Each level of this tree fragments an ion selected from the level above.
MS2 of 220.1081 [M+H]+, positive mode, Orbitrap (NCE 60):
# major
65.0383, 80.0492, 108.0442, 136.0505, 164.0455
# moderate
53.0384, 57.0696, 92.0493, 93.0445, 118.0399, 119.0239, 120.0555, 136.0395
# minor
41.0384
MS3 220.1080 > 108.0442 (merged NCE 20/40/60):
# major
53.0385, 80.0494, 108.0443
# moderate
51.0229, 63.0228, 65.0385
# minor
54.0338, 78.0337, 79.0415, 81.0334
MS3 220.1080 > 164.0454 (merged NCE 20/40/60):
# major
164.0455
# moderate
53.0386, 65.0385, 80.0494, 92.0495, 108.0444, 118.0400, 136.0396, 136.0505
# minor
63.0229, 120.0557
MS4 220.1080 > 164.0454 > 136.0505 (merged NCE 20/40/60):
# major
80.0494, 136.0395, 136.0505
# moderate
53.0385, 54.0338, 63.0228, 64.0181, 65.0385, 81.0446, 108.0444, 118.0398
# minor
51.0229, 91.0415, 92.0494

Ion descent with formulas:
C11H14N3O2+ -(C4H8)-> C7H6N3O2+ -(CO)-> C6H6N3O+
FORMULA: C11H13N3O2
SMILES: CC(C)Cn1ncc2cc(C(=O)O)cnc21
NAME: 1-(2-methylpropyl)-1H-pyrazolo[3,4-b]pyridine-5-carboxylic acid
